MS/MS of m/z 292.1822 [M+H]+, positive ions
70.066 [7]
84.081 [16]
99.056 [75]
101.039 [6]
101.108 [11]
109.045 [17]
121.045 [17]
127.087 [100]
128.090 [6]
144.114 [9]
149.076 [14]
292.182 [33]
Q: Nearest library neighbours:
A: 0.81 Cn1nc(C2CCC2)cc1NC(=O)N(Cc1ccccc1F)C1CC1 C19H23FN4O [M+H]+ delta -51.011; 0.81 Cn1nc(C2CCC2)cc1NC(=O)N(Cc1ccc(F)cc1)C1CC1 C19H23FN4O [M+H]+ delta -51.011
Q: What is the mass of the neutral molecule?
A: 291.1747
Q: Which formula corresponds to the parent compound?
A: C16H22FN3O
Q: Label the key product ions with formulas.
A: 127.087 C6H11N2O+; 109.045 C7H6F+; 99.056 C4H7N2O+
Q: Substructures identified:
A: secondary amine, urea, benzene ring, pyrrolidine, aryl fluoride
Q: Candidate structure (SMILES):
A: c1(C2(CNC(=O)N3CCC(NC)C3)CC2)ccc(F)cc1
Q: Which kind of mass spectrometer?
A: Bruker timsTOF Pro 2
Q: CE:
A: stepped 20/40/60 eV
Q: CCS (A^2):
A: 162.6
